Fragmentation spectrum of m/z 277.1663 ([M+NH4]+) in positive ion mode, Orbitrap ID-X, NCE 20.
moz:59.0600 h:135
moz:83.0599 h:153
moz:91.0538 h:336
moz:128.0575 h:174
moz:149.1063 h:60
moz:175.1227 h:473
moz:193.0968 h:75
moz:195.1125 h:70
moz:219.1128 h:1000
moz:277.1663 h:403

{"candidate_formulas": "C14H17N3O2 (+1.5 ppm), C9H20F3N3S (-2.0 ppm), C11H21ClF3N (+3.9 ppm), C12H22NO3P (-4.8 ppm); 8 CHNOPSFCl formulas within 5 ppm", "formula": "C14H17N3O2", "precursor_ion": "C14H21N4O2+", "fragments": "219.1128 C12H15N2O2+; 175.1227 C11H15N2+; 91.0538 C7H7+", "diagnostic_ions": "91.0538 = benzyl/tropylium", "smiles": "N#CCC1CNCCN1C(=O)OCc1ccccc1"}
